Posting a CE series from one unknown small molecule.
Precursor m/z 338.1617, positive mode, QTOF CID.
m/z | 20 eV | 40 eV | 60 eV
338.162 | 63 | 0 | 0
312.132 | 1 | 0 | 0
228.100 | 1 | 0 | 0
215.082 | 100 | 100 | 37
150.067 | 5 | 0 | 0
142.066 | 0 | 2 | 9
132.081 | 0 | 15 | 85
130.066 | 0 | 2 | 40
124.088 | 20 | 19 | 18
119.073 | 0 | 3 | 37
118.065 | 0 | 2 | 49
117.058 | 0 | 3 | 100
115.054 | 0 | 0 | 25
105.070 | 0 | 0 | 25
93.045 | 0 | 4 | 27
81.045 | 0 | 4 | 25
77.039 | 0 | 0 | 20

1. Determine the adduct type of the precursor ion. [M+H]+
2. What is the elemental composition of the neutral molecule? C18H19N5O2
3. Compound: 1-(2-ethylphenyl)-4-hydroxy-N-methyl-N-[(pyrazin-2-yl)methyl]-1H-pyrazole-3-carboxamide
4. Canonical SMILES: CCc1ccccc1-n1cc(O)c(C(=O)N(C)Cc2cnccn2)n1
